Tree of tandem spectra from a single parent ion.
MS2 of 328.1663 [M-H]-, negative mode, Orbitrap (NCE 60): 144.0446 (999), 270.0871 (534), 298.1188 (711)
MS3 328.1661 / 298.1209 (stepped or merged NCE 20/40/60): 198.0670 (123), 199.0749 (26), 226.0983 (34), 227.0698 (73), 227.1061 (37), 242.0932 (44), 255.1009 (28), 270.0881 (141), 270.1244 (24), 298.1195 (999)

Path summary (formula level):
C18H22N3O3-, minus C2H6 gives C16H16N3O3-
- Provide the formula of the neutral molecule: C18H23N3O3
- Assigned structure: COc1cc(Nc2cc(C3CCC3)nc(C)n2)cc(OC)c1OC
